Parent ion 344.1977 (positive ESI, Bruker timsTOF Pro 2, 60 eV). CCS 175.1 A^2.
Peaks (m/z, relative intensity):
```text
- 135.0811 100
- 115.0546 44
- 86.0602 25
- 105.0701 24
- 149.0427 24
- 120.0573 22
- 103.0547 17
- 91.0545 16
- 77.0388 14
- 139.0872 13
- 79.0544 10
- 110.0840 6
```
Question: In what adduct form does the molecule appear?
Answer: [M+H]+
Question: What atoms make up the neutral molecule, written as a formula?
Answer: C19H25N3O3
Question: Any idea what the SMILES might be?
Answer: COc1cc(CC(=O)N2CCOCC2c2c(C)n[nH]c2C)ccc1C
Question: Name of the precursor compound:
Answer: 1-[3-(3,5-dimethyl-1H-pyrazol-4-yl)morpholin-4-yl]-2-(3-methoxy-4-methylphenyl)ethan-1-one
